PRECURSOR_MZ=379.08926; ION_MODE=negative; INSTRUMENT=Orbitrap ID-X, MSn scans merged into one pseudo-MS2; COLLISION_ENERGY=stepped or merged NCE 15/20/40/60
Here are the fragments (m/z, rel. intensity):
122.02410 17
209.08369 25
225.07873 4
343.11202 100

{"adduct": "[M+Cl]-", "formula": "C18H20N2O3S", "smiles": "Cc1cccc(C(=O)Nc2ccc(S(=O)(=O)N3CCCC3)cc2)c1", "name": "3-methyl-N-[4-(pyrrolidin-1-ylsulfonyl)phenyl]benzamide"}
